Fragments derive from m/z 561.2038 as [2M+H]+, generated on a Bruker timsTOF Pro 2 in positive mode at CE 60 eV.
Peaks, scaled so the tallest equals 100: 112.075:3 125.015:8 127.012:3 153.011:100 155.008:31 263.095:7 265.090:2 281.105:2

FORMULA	C14H17ClN2O2
NAME	3-chloro-2-methyl-N-{[(2R)-6-oxopiperidin-2-yl]methyl}benzamide
SMILES	C1CC(=O)NC(CNC(=O)c2cccc(Cl)c2C)C1
